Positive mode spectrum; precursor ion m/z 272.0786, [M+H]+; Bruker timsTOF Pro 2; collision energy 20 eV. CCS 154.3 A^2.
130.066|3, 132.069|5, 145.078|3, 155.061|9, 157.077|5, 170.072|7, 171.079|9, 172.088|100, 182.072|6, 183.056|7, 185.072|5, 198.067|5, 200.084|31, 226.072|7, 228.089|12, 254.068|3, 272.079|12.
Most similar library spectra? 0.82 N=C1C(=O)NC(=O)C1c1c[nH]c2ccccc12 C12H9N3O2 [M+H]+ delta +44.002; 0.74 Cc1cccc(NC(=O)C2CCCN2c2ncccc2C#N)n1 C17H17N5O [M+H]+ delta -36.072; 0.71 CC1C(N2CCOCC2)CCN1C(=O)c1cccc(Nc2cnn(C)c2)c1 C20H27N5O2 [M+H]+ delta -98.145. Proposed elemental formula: C12H9N5O3. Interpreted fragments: 228.089 C11H10N5O+, 226.072 C11H8N5O+, 130.066 C9H8N+. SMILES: O=C1CCC2(C(=O)O)N1c1ccccc1-c1nnnn12.
